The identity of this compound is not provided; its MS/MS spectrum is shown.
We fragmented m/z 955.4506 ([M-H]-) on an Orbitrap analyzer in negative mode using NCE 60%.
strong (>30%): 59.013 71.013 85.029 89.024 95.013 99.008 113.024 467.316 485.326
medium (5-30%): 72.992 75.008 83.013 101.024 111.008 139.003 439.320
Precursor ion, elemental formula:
C47H71O20-
Determine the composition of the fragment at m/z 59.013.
C2H3O2-
Precursor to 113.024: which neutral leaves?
C42H66O17
What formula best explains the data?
C47H72O20
RDBE:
12
Structural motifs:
carboxylic acid; ester; aldehyde; alcohol; glycoside
Assigned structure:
CC1(C)CCC2(C(=O)OC3OC(CO)C(O)C(O)C3O)CCC3(C)C(=CCC4C5(C)CC(O)C(OC6OC(C(=O)O)C(O)C(OC7OCC(O)C(O)C7O)C6O)C(C)(C=O)C5CCC43C)C2C1
Molecule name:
Celosin H
